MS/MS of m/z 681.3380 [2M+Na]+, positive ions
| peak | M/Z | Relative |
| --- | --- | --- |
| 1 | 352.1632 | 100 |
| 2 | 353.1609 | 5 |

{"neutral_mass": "329.1739", "formula": "C18H23N3O3", "rdbe": "9", "instrument": "Bruker timsTOF Pro 2", "collision_energy": "20 eV", "ccs": "263.8"}
